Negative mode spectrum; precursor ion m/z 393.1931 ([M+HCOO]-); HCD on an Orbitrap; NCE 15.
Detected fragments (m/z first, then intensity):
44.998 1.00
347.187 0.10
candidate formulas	C21H24N4O (-0.3 ppm), C13H26ClFN8 (-1.2 ppm), C13H28N6O3S (+1.5 ppm), C16H24F4N4 (+3.4 ppm), C14H21FN10 (+4.1 ppm); 17 CHNOPSFCl formulas within 5 ppm
formula	C21H24N4O
fragments	347.187 C21H23N4O-
neutral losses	CH2O2 (formic acid from the adduct) to 347.187
smiles	Cn1c(C2CCCCN2C(=O)NCc2ccccc2)nc2ccccc21
name	N-benzyl-2-(1-methyl-1H-1,3-benzodiazol-2-yl)piperidine-1-carboxamide
